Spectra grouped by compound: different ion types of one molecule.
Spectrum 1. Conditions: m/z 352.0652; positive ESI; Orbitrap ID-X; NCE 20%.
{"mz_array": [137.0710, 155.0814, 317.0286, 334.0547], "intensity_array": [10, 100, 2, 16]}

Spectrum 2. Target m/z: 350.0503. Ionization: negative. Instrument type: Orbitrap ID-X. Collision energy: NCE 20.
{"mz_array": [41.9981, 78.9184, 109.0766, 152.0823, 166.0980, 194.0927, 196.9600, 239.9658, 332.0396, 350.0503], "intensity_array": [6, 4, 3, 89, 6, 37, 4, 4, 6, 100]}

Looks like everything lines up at 351.0579 from 352.0652 as [M+H]+; 351.0576 from 350.0503 as [M-H]- neutral.
{"formula": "C15H18BrN3O2", "fragments": "from the [M+H]+ precursor, 334.0547 C15H17BrN3O+; 137.0710 C7H9N2O+", "smiles": "CCCc1cc(C(=O)NCC(O)c2cccc(Br)c2)n[nH]1"}
